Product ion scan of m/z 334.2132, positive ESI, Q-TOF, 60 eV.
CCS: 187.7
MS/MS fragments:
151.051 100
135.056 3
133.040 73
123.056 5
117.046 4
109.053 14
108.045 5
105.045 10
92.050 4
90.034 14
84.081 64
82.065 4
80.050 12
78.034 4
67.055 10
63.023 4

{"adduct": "[M+H]+", "neutral_mass": "333.2052", "fragments": "151.051 C7H7N2O2+, 133.040 C7H5N2O+, 84.081 C5H10N+", "formula": "C18H27N3O3", "rdbe": "7", "groups": "urea, pyridine, piperidine", "smiles": "CCOC1CCN(C(=O)NCc2ccnc(OCC3CC3)c2)CC1"}
